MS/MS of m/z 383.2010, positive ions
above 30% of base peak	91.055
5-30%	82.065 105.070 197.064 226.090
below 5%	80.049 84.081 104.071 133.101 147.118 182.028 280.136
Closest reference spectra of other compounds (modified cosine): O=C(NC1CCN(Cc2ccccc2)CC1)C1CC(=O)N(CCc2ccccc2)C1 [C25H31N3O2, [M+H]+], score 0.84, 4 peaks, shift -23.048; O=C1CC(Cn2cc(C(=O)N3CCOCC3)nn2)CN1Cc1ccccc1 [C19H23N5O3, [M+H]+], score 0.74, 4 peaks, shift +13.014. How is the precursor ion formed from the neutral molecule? [M+H]+. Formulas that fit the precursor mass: C17H24F2N6O2 (+2.2 ppm), C19H30N2O4S (+2.9 ppm), C22H26F4O (+4.6 ppm); 67 CHNOPSFCl formulas within 10 ppm. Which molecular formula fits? C19H30N2O4S. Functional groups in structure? carboxylic acid; tertiary amine; sulfonamide; benzene ring; piperidine. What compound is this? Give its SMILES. CCN(CC(=O)O)C1CCN(S(=O)(=O)c2ccccc2C(C)(C)C)CC1. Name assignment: 2-{[1-(2-tert-butylbenzenesulfonyl)piperidin-4-yl](ethyl)amino}acetic acid. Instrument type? Bruker timsTOF Pro 2. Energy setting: 40 eV. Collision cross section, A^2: 190.5.
